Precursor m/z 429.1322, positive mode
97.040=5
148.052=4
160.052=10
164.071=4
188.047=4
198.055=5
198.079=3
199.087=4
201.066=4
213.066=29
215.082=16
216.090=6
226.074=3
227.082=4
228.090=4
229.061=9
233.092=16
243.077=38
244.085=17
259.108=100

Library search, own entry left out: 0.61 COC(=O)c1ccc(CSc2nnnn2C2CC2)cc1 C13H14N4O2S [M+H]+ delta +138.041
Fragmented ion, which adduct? [M+H]+
Based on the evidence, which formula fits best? C21H21ClN4O4
From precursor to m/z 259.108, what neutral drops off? C7H7ClN2O
Best-matching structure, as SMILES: COc1ccc(-c2ccc(=O)n(CCNC(=O)Nc3ccccc3Cl)n2)cc1OC
MS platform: Orbitrap ID-X
Collision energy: 60% (normalized)
